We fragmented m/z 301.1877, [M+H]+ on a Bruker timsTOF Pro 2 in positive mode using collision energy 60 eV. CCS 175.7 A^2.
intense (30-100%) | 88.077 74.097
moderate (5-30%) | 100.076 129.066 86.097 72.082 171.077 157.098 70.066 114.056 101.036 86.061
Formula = C13H24N4O4
Smiles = CCN(CC)C(=O)CNC(=O)NCC(=O)N1CCOCC1
